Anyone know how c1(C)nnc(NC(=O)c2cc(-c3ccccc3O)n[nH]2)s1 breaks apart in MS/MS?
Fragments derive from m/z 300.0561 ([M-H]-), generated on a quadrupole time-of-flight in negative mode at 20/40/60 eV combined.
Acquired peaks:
BEGIN PEAKS
300.056 | 96.9
257.050 | 2.9
227.058 | 100.0
184.052 | 11.1
159.057 | 43.9
157.030 | 11.9
131.050 | 4.9
129.035 | 11.7
118.030 | 28.9
114.013 | 10.5
END PEAKS
Ion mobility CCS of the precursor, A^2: 166.2
